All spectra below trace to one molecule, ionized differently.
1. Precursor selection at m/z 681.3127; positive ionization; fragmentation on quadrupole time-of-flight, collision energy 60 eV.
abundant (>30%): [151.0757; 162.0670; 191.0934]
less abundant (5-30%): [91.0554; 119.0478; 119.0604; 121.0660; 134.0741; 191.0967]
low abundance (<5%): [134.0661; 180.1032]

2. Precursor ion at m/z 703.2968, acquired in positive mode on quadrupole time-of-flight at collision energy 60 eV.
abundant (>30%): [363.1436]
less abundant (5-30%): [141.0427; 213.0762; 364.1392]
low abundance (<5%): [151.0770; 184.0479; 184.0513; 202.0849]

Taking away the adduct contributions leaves 340.1527 from 681.3127 as [2M+H]+; 340.1538 from 703.2968 as [2M+Na]+.
Q: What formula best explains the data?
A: C18H20N4O3
Q: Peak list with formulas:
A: from the [2M+H]+ precursor, 191.0934 C9H11N4O+, 162.0670 C8H8N3O+, 151.0757 C9H11O2+, 121.0660 C8H9O+, 119.0478 C8H7O+
Q: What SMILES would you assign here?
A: COc1ccccc1C(CO)NCc1nc(-c2cc(C)ccn2)no1
